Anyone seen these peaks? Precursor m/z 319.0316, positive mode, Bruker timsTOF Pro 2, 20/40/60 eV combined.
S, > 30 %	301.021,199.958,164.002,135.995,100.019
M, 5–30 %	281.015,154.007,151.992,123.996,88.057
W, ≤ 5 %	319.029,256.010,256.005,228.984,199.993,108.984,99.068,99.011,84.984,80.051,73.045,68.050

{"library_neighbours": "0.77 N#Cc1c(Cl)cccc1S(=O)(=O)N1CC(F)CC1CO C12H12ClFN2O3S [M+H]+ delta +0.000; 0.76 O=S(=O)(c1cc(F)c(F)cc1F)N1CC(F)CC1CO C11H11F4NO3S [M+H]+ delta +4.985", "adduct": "[M+H]+", "candidate_formulas": "C12H12ClFN2O3S (+0.6 ppm), C15H8ClF5 (+2.7 ppm), C9H11Cl2F3N4O (-5.9 ppm); 95 CHNOPSFCl formulas within 10 ppm", "formula": "C12H12ClFN2O3S", "fragments": "301.021 C12H11ClFN2O2S+, 281.015 C12H10ClN2O2S+, 135.995 C7H3ClN+, 99.068 C5H9NO+, 88.057 C4H7FN+", "rdbe": "7", "smiles": "S(=O)(=O)(c1ccc(C#N)cc1Cl)N1CC(F)CC1CO"}
